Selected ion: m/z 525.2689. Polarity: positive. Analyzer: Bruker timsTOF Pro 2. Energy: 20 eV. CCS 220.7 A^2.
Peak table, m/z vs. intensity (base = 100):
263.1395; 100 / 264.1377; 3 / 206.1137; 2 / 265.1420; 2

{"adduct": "[2M+H]+", "formula": "C14H18N2O3"}
